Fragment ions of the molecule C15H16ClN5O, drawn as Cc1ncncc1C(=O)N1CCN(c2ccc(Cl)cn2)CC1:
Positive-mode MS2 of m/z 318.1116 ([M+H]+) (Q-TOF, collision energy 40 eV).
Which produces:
66.0345 8
93.0453 32
94.0292 3
96.0450 3
121.0401 100
123.0561 4
129.0217 2
155.0375 13
164.0826 2
196.0640 4
CCS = 175.9
